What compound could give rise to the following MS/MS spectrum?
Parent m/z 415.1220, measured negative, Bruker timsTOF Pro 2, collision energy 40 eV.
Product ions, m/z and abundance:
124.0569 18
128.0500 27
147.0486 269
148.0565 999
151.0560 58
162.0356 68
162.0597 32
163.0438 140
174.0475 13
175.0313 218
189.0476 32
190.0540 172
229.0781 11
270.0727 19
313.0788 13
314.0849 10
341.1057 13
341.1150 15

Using [M+HCOO]-, the arithmetic 415.1220 - 44.9982 gives 370.1238 Da for M.
Mass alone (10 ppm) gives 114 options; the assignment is C19H16F2N4O2, error -0.9 ppm, RDBE 13.
Here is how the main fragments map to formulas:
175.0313 C9H4FN2O-, loss of C11H13FN2O3
162.0356 C9H5FNO-, loss of C11H12FN3O3
151.0560 C9H8FO-, loss of C11H9FN4O3
148.0565 C9H7FN-, loss of C11H10FN3O4
These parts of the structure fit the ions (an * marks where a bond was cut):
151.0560 *C1CCOc2c(F)cccc21
In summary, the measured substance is Cc1cc(F)ccc1-n1cc(C(=O)NC2CCOc3c(F)cccc32)nn1, of composition C19H16F2N4O2.
